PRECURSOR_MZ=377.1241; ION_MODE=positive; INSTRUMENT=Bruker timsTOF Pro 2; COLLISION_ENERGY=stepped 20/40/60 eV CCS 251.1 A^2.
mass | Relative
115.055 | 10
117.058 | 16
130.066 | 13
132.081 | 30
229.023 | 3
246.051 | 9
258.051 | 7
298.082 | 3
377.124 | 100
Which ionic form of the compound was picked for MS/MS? [M+H]+. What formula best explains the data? C21H17FN4S. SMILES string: Fc1ccc(-c2csc3ncnc(N4CCCC4c4cccnc4)c23)cc1.
